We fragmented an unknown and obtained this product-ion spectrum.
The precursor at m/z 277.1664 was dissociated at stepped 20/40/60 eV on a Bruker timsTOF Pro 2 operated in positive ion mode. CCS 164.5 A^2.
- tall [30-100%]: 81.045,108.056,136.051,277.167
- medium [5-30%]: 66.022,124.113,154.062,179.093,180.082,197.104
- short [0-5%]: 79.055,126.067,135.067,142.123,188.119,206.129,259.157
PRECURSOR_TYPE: [M+H]+. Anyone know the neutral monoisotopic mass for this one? 276.1586. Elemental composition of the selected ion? C14H21N4O2+. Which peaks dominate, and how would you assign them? 136.051 C6H6N3O+, 108.056 C5H6N3+, 81.045 C4H5N2+. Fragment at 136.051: C6H6N3O+. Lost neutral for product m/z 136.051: C8H15NO. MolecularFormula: C14H20N4O2. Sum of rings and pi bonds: 7. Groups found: amide, aniline nitrogen, morpholine. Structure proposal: CNc1cnc(C(=O)N2CCOC3(CCCC3)C2)cn1. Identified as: N-methyl-5-{6-oxa-9-azaspiro[4.5]decane-9-carbonyl}pyrazin-2-amine.
